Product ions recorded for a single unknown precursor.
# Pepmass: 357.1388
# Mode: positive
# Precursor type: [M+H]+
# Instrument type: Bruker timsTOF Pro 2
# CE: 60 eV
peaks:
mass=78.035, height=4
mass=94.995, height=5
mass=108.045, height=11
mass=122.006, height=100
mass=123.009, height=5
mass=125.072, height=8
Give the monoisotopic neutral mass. 356.1307
Product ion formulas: 125.072 C6H9N2O+, 122.006 C6H4NS+, 108.045 C6H6NO+
What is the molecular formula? C18H20N4O2S
Anyone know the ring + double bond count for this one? 11
Propose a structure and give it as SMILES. CC(=O)NCc1cc(OC2CCN(Cc3cc(C#N)cs3)C2)ccn1
